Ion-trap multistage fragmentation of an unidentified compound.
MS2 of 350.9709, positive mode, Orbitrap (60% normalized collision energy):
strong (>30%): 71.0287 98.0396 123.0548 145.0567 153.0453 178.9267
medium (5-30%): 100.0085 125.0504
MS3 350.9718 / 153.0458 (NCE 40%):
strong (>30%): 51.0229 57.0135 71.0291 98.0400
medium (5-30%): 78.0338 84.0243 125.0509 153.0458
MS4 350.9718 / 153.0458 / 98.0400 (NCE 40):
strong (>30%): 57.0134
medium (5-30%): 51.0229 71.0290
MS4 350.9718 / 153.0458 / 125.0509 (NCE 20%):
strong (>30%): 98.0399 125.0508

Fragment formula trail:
C10H10BrF2N4OS+, minus C3H4BrFN2S gives C7H6FN2O+, minus C2HNO gives C5H5FN+
C10H10BrF2N4OS+, minus C3H4BrFN2S gives C7H6FN2O+, minus CO gives C6H6FN2+
{"adduct": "[M+H]+", "formula": "C10H9BrF2N4OS", "smiles": "Cc1cc(C(F)F)nn1CC(=O)Nc1ncc(Br)s1", "name": "N-(5-bromo-1,3-thiazol-2-yl)-2-[3-(difluoromethyl)-5-methyl-1H-pyrazol-1-yl]acetamide"}
